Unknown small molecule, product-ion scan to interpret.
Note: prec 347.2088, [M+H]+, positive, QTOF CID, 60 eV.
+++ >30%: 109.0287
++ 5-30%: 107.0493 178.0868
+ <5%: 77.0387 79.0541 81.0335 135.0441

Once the [M+H]+ adduct is accounted for, M = 347.2088 - 1.0073 = 346.2015 Da.
26 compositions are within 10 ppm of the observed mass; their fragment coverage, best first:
C11H26N10OS +1.0 ppm, 100%
C18H26N4O3 +3.0 ppm, 100%
C13H27ClN8O +5.5 ppm, 100%
C12H27N8O2P +6.0 ppm, 100%
C11H23FN10O2 +7.4 ppm, 100%
Fragment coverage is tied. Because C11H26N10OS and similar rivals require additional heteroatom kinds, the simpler C18H26N4O3 is chosen (+3.0 ppm; RDBE 8).
Peak-by-peak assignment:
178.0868 C10H12NO2+, loss of C8H15N3O
109.0287 C6H5O2+, loss of C12H22N4O
Fragment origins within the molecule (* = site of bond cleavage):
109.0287 *C(=O)c1occc1C
Everything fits Cc1ccoc1C(=O)N1CCCN(Cc2noc(C(C)(C)C)n2)CC1, a C18H26N4O3 molecule.
